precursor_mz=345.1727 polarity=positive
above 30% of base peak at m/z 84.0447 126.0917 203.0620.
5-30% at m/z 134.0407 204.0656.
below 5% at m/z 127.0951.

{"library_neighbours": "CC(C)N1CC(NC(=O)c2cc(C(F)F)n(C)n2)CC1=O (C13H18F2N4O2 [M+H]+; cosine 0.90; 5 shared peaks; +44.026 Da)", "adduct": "[M+H]+", "neutral_mass": "344.1649", "formula": "C18H21FN4O2", "precursor_ion": "C18H22FN4O2+", "smiles": "CC(C)N1CC(NC(=O)c2cc(-c3ccc(F)cc3)n(C)n2)CC1=O", "name": "5-(4-fluorophenyl)-1-methyl-N-[5-oxo-1-(propan-2-yl)pyrrolidin-3-yl]-1H-pyrazole-3-carboxamide", "instrument": "Bruker timsTOF Pro 2", "collision_energy": "40 eV", "ccs": "189.7"}
